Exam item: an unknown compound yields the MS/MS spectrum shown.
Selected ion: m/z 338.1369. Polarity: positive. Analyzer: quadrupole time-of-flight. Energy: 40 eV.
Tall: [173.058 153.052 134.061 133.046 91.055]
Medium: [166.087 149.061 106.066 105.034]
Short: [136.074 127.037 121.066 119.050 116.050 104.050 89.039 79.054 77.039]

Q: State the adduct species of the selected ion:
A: [M+H]+
Q: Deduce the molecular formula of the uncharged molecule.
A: C18H18F3NO2
Q: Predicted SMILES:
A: COCc1cccc(C(=O)NC(C)c2ccc(C(F)(F)F)cc2)c1
